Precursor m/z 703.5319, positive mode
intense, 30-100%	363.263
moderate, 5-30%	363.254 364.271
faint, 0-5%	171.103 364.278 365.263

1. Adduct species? [2M+Na]+
2. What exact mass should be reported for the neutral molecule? 340.2726
3. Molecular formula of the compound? C19H36N2O3
4. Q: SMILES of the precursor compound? CC1CCC(C(C)C)C(OCC(=O)NCC(C)N2CCOCC2)C1
5. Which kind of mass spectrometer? Bruker timsTOF Pro 2
6. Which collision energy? 40 eV
7. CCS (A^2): 285.8
